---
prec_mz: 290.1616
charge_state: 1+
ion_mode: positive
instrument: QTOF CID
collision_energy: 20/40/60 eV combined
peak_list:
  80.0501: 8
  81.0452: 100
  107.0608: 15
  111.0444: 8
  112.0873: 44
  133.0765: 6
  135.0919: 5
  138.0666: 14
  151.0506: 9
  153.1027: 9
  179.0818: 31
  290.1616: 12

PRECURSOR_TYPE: [M+H]+
Calc. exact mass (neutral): 289.1539
Deduce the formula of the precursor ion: C14H20N5O2+
Major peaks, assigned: 179.0818 C9H11N2O2+, 138.0666 C6H8N3O+, 112.0873 C5H10N3+, 107.0608 C6H7N2+, 81.0452 C4H5N2+
m/z 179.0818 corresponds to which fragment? C9H11N2O2+
Q: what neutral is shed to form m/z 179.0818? C5H9N3
Anyone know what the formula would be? C14H19N5O2
Unsaturation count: 8
Q: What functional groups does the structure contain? amide, pyrazole
Structure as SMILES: CN(Cc1cc[nH]n1)C(=O)C1CCCOC1c1cn[nH]c1
